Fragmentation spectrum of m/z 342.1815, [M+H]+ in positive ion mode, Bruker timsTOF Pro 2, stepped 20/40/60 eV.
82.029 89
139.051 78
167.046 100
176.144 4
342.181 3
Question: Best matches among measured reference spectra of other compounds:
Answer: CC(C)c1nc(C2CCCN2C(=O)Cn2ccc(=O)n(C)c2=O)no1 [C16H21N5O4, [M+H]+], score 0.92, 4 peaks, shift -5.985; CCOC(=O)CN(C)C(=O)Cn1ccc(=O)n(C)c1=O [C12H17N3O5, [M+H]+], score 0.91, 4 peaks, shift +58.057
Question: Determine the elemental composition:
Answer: C19H23N3O3
Question: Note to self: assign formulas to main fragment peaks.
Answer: 176.144 C12H18N+; 167.046 C7H7N2O3+; 139.051 C6H7N2O2+
Question: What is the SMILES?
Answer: CC(C)C1CCc2ccccc2N1C(=O)Cn1ccc(=O)n(C)c1=O
